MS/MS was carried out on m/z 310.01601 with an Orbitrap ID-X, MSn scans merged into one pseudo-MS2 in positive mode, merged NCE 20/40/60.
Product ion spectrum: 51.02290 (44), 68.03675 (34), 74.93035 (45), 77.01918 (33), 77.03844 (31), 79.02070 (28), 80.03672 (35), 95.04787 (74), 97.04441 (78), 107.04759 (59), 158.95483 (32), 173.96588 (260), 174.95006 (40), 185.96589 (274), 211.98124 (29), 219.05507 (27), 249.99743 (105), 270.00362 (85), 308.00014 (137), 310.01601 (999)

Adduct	[M+H]+
Formula	C10H11BrF3N3
Smiles	n1cc(Br)cnc1N1CCC(C(F)(F)F)CC1
